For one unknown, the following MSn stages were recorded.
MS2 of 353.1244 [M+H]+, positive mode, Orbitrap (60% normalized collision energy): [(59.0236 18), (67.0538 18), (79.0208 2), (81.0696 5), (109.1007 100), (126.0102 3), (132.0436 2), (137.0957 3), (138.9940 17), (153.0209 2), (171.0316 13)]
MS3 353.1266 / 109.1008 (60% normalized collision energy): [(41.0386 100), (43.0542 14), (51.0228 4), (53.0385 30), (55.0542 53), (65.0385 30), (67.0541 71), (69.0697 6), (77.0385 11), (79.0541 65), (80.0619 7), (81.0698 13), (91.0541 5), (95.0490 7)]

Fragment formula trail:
C17H22ClN2O4+, minus C9H9ClN2O4 gives C8H13+
Neutral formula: C17H21ClN2O4
Can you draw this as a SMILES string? c1ccc(Cl)c(C(=O)NNC(=O)C2CCC(C)(C(=O)O)C2(C)C)c1
